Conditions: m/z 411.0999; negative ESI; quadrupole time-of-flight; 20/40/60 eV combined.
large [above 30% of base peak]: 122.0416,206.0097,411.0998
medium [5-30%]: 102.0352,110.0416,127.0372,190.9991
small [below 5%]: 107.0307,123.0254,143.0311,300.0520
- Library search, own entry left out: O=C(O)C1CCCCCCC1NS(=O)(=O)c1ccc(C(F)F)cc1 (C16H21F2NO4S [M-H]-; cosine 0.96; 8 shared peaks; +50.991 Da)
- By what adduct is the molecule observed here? [M-H]-
- Determine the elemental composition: C19H19F3N2O3S
- Which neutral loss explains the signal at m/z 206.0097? C12H12FNO
- Enter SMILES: O=C(Nc1ccc(F)cc1)C1CCN(S(=O)(=O)c2ccc(C(F)F)cc2)CC1
- Name: 1-[4-(difluoromethyl)benzenesulfonyl]-N-(4-fluorophenyl)piperidine-4-carboxamide
